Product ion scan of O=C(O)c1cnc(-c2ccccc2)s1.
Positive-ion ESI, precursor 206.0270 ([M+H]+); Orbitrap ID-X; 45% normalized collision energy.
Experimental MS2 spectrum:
58.9950 100
162.0371 66 C9H8NS+
206.0269 23 C10H8NO2S+
121.0106 20
104.0494 7
160.0215 5 C9H6NS+
57.9872 2
